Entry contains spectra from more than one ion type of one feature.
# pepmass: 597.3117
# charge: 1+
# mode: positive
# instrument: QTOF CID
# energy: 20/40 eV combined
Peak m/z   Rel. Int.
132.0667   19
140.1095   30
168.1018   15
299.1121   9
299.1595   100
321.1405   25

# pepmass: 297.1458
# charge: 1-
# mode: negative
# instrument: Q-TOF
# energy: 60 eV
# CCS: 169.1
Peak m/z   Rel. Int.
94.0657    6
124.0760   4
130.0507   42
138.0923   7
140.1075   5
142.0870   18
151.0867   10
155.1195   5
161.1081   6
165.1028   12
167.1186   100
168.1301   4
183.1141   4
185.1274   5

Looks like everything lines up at 298.1522 from 597.3117 as [2M+H]+, 298.1531 from 297.1458 as [M-H]- neutral.
Question: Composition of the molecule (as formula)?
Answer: C14H22N2O5
Question: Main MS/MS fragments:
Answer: from the [2M+H]+ precursor, 299.1595 C14H23N2O5+, 168.1018 C9H14NO2+, 132.0667 C5H10NO3+
Question: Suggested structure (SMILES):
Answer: CC(=O)NC(C(=O)N1CCOC(C(=O)O)C1)C1CCCC1
